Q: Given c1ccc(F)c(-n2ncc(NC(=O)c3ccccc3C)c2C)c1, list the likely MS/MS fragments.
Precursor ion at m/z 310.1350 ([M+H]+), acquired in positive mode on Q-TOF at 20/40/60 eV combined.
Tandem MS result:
Large, above 30% of base peak at m/z 310.1359; 119.0501; 91.0551.
Small, below 5% at m/z 136.0566.
Collision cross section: 177.4
